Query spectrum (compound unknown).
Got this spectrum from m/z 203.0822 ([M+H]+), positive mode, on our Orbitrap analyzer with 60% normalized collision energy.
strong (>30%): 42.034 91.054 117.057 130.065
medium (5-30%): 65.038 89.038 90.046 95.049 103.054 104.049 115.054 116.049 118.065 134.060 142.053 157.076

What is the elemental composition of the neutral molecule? C11H10N2O2. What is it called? 3-(1-methyl-1H-pyrazol-4-yl)benzoic acid. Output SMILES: Cn1cc(-c2cccc(C(=O)O)c2)cn1.
